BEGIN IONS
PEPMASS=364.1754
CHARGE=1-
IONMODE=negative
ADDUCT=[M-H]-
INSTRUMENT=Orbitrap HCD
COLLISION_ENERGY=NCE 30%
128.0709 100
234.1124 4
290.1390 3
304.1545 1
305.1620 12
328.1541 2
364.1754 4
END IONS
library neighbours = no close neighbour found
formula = C19H27NO6
smiles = CCC(C(=O)N1CCCCC1C(=O)O)c1cc(OC)c(OC)c(OC)c1
